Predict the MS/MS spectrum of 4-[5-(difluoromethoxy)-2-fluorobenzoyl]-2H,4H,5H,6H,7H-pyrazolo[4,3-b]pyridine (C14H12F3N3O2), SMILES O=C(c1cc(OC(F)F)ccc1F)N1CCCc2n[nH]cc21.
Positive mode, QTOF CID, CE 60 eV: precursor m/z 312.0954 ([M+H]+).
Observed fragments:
- 83.030 (15);
- 110.017 (9);
- 111.025 (24);
- 113.021 (42);
- 133.027 (6);
- 139.020 (100);
- 141.027 (5);
- 189.017 (47)
